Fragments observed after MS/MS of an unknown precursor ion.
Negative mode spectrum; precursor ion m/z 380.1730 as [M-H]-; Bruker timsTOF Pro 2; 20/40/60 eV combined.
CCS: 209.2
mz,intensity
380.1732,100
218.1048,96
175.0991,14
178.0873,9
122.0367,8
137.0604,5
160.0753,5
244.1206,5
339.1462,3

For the [M-H]- case the neutral comes to 380.1730 + 1.0073 = 381.1803 Da.
formula_candidates=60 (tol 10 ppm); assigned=C20H23N5O3; error=+0.5 ppm; rdbe=12
How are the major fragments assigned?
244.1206 C12H14N5O-, loss of C8H8O2
218.1048 C10H12N5O-, loss of C10H10O2
178.0873 C10H12NO2-, loss of C10H10N4O
175.0991 C9H11N4-, loss of C11H11NO3
160.0753 C10H10NO-, loss of C10H12N4O2
137.0604 C8H9O2-, loss of C12H13N5O
122.0367 C5H4N3O-, loss of C15H18N2O2
Matched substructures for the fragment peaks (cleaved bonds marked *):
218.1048 *NC(=O)c1cc(-c2c(C)nn(C)c2C)n[nH]1
178.0873 *NC1COc2cc(OC)ccc2C1
175.0991 *c1cc(-c2c(C)nn(C)c2C)n[nH]1
Hence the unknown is COc1ccc2c(c1)OCC(NC(=O)c1cc(-c3c(C)nn(C)c3C)n[nH]1)C2, corresponding to C20H23N5O3.
Spatial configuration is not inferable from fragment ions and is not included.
